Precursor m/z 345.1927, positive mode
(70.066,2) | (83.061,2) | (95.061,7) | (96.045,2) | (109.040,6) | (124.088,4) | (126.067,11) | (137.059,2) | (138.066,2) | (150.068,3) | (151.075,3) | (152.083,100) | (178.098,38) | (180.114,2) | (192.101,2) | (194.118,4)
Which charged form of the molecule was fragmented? [M+H]+
Molecular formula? C18H24N4O3
Tentative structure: COc1ccnc(N2CCN(CCOc3ccccc3OC)CC2)n1
Which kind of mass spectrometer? Bruker timsTOF Pro 2
Which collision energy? 40 eV
CCS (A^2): 182.6
